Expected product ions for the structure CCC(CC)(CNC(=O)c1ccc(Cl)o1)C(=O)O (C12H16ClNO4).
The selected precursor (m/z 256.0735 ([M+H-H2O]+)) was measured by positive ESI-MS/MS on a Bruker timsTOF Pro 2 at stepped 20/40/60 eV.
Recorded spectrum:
72.9846 (190)
83.0859 (69)
91.0547 (53)
100.9792 (51)
121.0651 (45)
128.9743 (1000)
146.0007 (273)
158.0007 (137)
228.0792 (180)
CCS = 159.6
